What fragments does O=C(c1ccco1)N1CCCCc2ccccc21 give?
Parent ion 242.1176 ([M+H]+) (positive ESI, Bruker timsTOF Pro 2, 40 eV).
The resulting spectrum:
77.039 53 C6H5+
81.034 41 C5H5O+
95.013 999 C5H3O2+
104.050 71 C7H6N+
118.066 33 C8H8N+
127.055 64 C10H7+
128.052 70
130.067 25 C9H8N+
131.073 23 C9H9N+
132.045 908 C8H6NO+
144.081 37 C10H10N+
146.061 52 C9H8NO+
146.097 35 C10H12N+
154.066 153 C11H8N+
172.076 59 C11H10NO+
Ion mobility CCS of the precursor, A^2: 150.2
